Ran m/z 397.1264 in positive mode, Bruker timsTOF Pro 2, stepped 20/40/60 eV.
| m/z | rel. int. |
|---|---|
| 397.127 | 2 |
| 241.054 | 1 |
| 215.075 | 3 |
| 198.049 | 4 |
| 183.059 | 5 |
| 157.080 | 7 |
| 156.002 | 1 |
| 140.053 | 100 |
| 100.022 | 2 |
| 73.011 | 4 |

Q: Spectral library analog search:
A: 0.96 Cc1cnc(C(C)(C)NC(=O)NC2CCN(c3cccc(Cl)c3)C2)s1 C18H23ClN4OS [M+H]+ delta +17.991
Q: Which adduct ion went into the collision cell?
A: [M+H]+
Q: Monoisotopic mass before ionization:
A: 396.1187
Q: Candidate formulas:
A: C18H22ClFN4OS (+1.1 ppm), C12H18F2N6O7 (-3.5 ppm), C13H22FN4O7P (-4.8 ppm); 175 CHNOPSFCl formulas within 10 ppm
Q: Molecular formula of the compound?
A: C18H22ClFN4OS
Q: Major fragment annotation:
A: 183.059 C8H11N2OS+; 157.080 C7H13N2S+; 140.053 C7H10NS+
Q: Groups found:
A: aniline nitrogen, urea, benzene ring, pyrrolidine, thiazole, aryl fluoride, aryl chloride
Q: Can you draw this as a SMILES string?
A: Cc1cnc(C(C)(C)NC(=O)NC2CCN(c3ccc(Cl)c(F)c3)C2)s1
Q: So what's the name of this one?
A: 1-[1-(4-chloro-3-fluorophenyl)pyrrolidin-3-yl]-3-[2-(5-methyl-1,3-thiazol-2-yl)propan-2-yl]urea
